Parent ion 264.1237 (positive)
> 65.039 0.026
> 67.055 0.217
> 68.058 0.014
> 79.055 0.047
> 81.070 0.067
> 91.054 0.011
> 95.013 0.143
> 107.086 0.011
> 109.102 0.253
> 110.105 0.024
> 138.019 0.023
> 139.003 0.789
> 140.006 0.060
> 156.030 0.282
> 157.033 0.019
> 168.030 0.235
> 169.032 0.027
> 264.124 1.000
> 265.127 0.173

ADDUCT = [M+H]+
FORMULA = C14H17NO4
SMILES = c1(C(=O)N2CCCC3CCCC32)ccc(C(=O)O)o1
INSTRUMENT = Bruker timsTOF Pro 2
COLLISION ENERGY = 20/40/60 eV combined
CCS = 160.8
